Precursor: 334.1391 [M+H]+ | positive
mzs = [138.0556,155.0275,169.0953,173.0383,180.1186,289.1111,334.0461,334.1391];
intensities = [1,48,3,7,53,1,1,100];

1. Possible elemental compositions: C11H20ClN7O3 (+0.6 ppm), C10H20N7O4P (+1.2 ppm), C17H20FN3OS (+2.1 ppm); 23 CHNOPSFCl formulas within 5 ppm
2. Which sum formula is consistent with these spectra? C17H20FN3OS
3. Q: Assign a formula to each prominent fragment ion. 180.1186 C11H15FN+; 155.0275 C6H7N2OS+
4. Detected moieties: amide; benzene ring; pyrrolidine; aryl fluoride
5. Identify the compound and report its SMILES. CNc1snc(C)c1C(=O)N1CCC(Cc2ccc(F)cc2)C1
6. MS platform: Orbitrap ID-X
7. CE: NCE 20%
